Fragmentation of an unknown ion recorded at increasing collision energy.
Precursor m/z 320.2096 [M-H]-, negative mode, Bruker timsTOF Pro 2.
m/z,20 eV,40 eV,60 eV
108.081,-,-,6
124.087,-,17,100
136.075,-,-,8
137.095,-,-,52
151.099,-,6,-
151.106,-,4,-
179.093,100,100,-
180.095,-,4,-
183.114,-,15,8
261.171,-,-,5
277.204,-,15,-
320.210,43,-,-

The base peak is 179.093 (C8H11N4O-) when the collision energy is low and 124.087 (C6H10N3-) when it is high.
fragments: 277.204 C15H25N4O-; 183.114 C9H15N2O2-; 179.093 C8H11N4O-; 124.087 C6H10N3-
formula: C16H27N5O2
smiles: CC(C)(C)c1nc(CNC(=O)N2CCC3(CCOCC3)C2)n[nH]1
